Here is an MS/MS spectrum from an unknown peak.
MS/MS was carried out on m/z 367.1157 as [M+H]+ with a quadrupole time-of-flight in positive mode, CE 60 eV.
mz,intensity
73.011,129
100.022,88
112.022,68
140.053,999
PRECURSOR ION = C17H23N2O3S2+
FORMULA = C17H22N2O3S2
RDBE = 8
SMILES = Cc1csc(C(C)(C)NS(=O)(=O)c2cccc3c2OC(C)(C)C3)n1
